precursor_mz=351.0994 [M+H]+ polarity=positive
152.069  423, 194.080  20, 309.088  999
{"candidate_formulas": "C18H19ClO5 (+0.1 ppm), C14H17F3N2O3S (+2.6 ppm), C13H15N6O4P (+8.2 ppm); 116 CHNOPSFCl formulas within 10 ppm", "formula": "C14H17F3N2O3S", "precursor_ion": "C14H18F3N2O3S+", "fragments": "309.088 C12H16F3N2O2S+; 152.069 C6H9F3N+", "neutral_losses": "C2H2O (ketene) to 309.088", "smiles": "CC(=O)N1CC(NS(=O)(=O)c2ccccc2)CCC1C(F)(F)F", "instrument": "Bruker timsTOF Pro 2", "collision_energy": "20 eV", "ccs": "178.9"}
